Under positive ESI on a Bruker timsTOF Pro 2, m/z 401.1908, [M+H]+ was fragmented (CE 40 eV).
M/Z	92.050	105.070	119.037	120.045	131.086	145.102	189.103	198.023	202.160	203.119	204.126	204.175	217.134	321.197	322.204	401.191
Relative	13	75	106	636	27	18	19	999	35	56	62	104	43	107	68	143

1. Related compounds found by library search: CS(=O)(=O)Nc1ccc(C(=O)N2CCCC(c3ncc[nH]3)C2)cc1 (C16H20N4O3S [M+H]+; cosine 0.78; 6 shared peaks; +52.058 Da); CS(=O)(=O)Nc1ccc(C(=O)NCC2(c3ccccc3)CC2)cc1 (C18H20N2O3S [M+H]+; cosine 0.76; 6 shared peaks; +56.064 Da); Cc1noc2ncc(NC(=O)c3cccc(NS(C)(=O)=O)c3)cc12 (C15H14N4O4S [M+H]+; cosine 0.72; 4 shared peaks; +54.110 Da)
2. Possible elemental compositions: C22H28N2O3S (+3.6 ppm), C19H29F5OS (-6.0 ppm), C14H27ClF2N6O3 (+8.5 ppm); 106 CHNOPSFCl formulas within 10 ppm
3. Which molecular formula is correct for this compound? C22H28N2O3S
4. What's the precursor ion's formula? C22H29N2O3S+
5. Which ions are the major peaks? 321.197 C21H25N2O+; 198.023 C8H8NO3S+; 120.045 C7H6NO+
6. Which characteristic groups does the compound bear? amide; aniline nitrogen; sulfonamide; benzene ring; piperidine
7. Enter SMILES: Cc1ccc(CCC2CCN(C(=O)c3ccc(NS(C)(=O)=O)cc3)CC2)cc1
